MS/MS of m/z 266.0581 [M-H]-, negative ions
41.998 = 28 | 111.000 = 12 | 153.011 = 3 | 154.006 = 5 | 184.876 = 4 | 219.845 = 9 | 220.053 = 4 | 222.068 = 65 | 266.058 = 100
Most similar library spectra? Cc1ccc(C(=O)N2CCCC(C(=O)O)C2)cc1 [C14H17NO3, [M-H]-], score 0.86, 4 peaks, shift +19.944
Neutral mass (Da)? 267.0662
Formula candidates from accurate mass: C8H15Cl2N5O (0.0 ppm), C8H14ClF4NO2 (+1.7 ppm), C13H14ClNO3 (-3.2 ppm), C6H13F4N3O2S (-4.1 ppm); 14 CHNOPSFCl formulas within 5 ppm
Assigned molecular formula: C13H14ClNO3
Neutral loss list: CO2 (carbon dioxide) to 222.068, CH2O2 (formic acid (or H2O + CO)) to 220.053
Unsaturation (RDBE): 7
Structure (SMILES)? C1CN(C(=O)c2ccc(Cl)cc2)CCC1C(=O)O
MS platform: Orbitrap ID-X, MSn scans merged into one pseudo-MS2
Collision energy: merged NCE 20/30/40/60
